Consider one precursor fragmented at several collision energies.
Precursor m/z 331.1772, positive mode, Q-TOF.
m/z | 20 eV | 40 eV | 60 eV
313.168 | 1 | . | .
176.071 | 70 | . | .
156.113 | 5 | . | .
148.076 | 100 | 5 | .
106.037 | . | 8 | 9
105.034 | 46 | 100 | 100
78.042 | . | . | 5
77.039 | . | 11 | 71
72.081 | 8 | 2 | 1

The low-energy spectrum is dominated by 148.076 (C9H10NO+), the high-energy spectrum by 105.034 (C7H5O+).
1. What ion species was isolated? [M+H]+
2. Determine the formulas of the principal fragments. 176.071 C10H10NO2+, 148.076 C9H10NO+, 105.034 C7H5O+, 77.039 C6H5+
3. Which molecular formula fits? C17H22N4O3
4. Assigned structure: C(=O)(NC(C)C(=O)NC(c1nc(C)no1)C(C)C)c1ccccc1
